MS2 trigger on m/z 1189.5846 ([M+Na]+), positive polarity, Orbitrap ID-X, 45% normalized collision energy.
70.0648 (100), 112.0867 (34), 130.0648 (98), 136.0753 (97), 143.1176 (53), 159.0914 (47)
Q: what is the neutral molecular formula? C56H78N16O12
Best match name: Alarelin
Assigned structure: CCNC(=O)C1CCCN1C(=O)C(CCCN=C(N)N)NC(=O)C(CC(C)C)NC(=O)C(C)NC(=O)C(Cc1ccc(O)cc1)NC(=O)C(CO)NC(=O)C(Cc1c[nH]c2ccccc12)NC(=O)C(Cc1cnc[nH]1)NC(=O)C1CCC(=O)N1
